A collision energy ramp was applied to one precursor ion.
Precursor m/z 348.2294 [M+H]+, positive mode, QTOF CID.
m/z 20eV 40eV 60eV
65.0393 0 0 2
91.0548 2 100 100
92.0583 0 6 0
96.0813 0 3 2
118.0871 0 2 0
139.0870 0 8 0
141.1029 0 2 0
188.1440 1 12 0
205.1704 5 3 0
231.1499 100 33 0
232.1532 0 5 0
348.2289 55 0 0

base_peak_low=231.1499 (C14H19N2O+); base_peak_high=91.0548 (C7H7+)
Question: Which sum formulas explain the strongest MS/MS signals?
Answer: 231.1499 C14H19N2O+, 188.1440 C13H18N+, 91.0548 C7H7+
Question: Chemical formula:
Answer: C19H29N3O3
Question: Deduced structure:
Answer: CC(NC(=O)NCC1(CO)COC1)C1CCN(Cc2ccccc2)C1
